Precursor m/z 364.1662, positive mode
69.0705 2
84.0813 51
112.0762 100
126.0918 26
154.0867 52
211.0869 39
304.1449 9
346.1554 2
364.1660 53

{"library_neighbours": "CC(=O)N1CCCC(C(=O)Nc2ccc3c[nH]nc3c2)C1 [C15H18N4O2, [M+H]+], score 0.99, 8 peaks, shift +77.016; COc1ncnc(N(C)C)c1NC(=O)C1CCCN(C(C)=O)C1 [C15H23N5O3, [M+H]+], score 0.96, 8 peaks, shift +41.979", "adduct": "[M+H]+", "neutral_mass": "363.1583", "candidate_formulas": "C21H21N3O3 (+1.7 ppm), C13H22F5N3O3 (+2.2 ppm), C20H26ClNO3 (-3.3 ppm), C11H19F6N7 (-4.7 ppm), C19H20F3N3O (+8.5 ppm); 69 CHNOPSFCl formulas within 10 ppm", "formula": "C21H21N3O3", "fragments": "154.0867 C8H12NO2+; 112.0762 C6H10NO+; 84.0813 C5H10N+", "groups": "amide, benzene ring, piperidine", "smiles": "C(=O)(Nc1ccc(-c2nc3ccccc3o2)cc1)C1CCCN(C(C)=O)C1", "name": "1-acetyl-N-[4-(1,3-benzoxazol-2-yl)phenyl]piperidine-3-carboxamide", "instrument": "Bruker timsTOF Pro 2", "collision_energy": "20/40/60 eV combined", "ccs": "193.0"}
